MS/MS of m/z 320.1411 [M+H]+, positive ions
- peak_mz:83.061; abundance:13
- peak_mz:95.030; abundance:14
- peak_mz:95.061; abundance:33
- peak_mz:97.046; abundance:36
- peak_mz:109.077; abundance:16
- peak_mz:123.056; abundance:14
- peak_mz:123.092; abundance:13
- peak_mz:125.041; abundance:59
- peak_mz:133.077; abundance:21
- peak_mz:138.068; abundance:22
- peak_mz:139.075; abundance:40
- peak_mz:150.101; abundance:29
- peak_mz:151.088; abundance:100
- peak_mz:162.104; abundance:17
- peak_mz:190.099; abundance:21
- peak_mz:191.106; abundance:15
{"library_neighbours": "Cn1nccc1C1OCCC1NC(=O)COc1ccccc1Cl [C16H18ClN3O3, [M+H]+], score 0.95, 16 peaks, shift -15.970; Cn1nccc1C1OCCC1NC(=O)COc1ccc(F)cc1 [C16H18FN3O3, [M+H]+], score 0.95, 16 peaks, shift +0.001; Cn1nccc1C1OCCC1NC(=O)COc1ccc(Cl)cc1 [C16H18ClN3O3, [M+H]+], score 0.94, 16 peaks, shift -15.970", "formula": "C16H18FN3O3", "precursor_ion": "C16H19FN3O3+", "smiles": "Cn1nccc1C1OCCC1NC(=O)COc1ccccc1F", "instrument": "Bruker timsTOF Pro 2", "collision_energy": "40 eV", "ccs": "175.6"}
